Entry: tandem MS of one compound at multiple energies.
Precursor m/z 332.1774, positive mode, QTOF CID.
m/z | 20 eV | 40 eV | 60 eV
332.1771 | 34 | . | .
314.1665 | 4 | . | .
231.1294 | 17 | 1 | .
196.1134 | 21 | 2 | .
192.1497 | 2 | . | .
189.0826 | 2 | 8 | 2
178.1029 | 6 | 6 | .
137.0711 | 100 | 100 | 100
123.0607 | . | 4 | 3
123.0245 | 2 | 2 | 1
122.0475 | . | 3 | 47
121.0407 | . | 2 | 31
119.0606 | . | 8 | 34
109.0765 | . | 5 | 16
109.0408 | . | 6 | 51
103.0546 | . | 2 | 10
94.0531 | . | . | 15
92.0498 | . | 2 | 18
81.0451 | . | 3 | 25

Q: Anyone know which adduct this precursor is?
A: [M+H]+
Q: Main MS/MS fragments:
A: 196.1134 C11H15FNO+, 137.0711 C7H9N2O+, 122.0475 C6H6N2O+, 119.0606 C7H7N2+, 109.0765 C6H9N2+, 103.0546 C8H7+, 94.0531 C5H6N2+, 92.0498 C6H6N+
Q: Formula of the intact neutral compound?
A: C18H22FN3O2
Q: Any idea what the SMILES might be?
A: CC1CN(C(=O)c2cn[nH]c2C(C)C)CC(c2ccc(F)cc2)O1
